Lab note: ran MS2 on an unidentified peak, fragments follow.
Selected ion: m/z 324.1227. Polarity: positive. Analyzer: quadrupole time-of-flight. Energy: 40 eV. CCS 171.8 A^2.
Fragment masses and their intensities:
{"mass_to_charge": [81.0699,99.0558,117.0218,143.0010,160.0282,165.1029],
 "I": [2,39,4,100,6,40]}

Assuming [M+H]+, subtracting the adduct gives 324.1227 - 1.0073 = 323.1154 Da for the neutral.
52 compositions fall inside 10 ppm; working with C14H18ClN5O2 (+1.6 ppm; RDBE 8).
Consistent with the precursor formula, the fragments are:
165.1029 C9H13N2O+, loss of C5H6ClN3O
160.0282 C5H7ClN3O+, loss of C9H12N2O
143.0010 C5H4ClN2O+, loss of C9H15N3O
117.0218 C4H6ClN2+, loss of C10H13N3O2
99.0558 C4H7N2O+, loss of C10H12ClN3O
The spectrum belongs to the C14H18ClN5O2 compound Cc1nnc(CC2CCC(NC(=O)c3c(Cl)cnn3C)C2)o1.
